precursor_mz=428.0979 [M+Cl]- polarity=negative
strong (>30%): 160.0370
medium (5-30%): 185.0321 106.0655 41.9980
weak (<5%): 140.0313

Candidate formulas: C14H27ClF2NO5P (+0.4 ppm), C19H24ClN3O2S (+1.8 ppm), C15H17F2N9S (-2.7 ppm), C25H19N3S (-3.7 ppm), C19H18F3N3O3 (-3.9 ppm); 69 CHNOPSFCl formulas within 5 ppm
Composition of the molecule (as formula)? C19H18F3N3O3
Which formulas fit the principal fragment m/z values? 185.0321 C8H4F3N2-, 160.0370 C7H5F3N-, 140.0313 C7H4F2N-, 106.0655 C7H8N-, 41.9980 CNO-
Which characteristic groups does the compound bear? urea, carbamate, benzene ring, trifluoromethyl
What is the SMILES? O=C1OC(CNC(=O)Nc2ccccc2C(F)(F)F)CN1c1ccc(C)cc1
MS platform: Orbitrap ID-X
Collision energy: NCE 60%
